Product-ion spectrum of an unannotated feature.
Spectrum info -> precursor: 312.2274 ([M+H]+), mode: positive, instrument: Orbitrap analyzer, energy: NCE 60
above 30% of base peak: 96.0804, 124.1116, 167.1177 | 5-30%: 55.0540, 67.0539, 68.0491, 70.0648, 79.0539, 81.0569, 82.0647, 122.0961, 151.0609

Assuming [M+H]+, subtracting the adduct gives 312.2274 - 1.0073 = 311.2201 Da for the neutral.
Filtering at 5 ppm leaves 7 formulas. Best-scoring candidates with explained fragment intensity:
C10H30N7O2P +0.8 ppm, 16%
C14H31F2N3S -1.8 ppm, 13%
C16H29N3O3 -2.5 ppm, 95%
C9H26FN9O2 +2.5 ppm, 16%
C9H29N9OS -4.7 ppm, 13%
Of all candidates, C16H29N3O3 explains the product ions best (-2.5 ppm, RDBE 4).
Product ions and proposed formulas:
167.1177 C9H15N2O+, loss of C7H15NO2
124.1116 C8H14N+, loss of C8H16N2O3
96.0804 C6H10N+, loss of C10H20N2O3
82.0647 C5H8N+, loss of C11H22N2O3
81.0569 C5H7N+, loss of C11H23N2O3
79.0539 C6H7+, loss of C10H23N3O3
70.0648 C4H8N+, loss of C12H22N2O3
67.0539 C5H7+, loss of C11H23N3O3
55.0540 C4H7+, loss of C12H23N3O3
Proposed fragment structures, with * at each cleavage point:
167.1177 *C(=O)NC1CCN(C2CC2)CC1
124.1116 *C1CCN(C2CC2)CC1
All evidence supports C16H29N3O3 with the connectivity C1CN(C(=O)NC2CCN(C3CC3)CC2)CCC1(O)COC.
